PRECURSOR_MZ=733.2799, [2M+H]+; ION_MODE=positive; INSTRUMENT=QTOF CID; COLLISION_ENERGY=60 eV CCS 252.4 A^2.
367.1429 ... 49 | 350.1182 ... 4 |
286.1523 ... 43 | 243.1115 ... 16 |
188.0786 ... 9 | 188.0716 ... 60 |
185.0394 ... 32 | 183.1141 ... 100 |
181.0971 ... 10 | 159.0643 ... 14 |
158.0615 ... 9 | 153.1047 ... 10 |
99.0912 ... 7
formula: C16H22N4O4S
smiles: S(N)(=O)(=O)c1cccc(N2CC(C(=O)N3CCNCC3C)CC2=O)c1
